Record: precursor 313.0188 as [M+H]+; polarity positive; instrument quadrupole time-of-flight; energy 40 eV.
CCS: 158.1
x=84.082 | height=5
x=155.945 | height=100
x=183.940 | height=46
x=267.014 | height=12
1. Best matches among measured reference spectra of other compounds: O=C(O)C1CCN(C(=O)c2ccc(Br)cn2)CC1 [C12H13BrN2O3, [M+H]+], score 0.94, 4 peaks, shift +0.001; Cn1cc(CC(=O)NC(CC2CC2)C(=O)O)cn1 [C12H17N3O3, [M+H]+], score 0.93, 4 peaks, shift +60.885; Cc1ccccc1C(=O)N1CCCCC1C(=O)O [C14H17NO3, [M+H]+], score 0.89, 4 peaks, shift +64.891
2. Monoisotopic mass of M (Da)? 312.0110
3. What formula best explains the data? C12H13BrN2O3
4. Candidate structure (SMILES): O=C(O)C1CCCCN1C(=O)c1ccc(Br)cn1
